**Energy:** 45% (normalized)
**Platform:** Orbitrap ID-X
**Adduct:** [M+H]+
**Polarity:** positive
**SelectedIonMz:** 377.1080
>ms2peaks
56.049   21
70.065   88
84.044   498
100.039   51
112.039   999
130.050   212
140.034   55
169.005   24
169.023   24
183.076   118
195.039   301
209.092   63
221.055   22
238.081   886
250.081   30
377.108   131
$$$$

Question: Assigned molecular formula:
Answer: C17H17FN4O3S
Question: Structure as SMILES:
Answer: O=C(CN1C(=O)CCC1=O)N1CCN(c2nc3c(F)cccc3s2)CC1
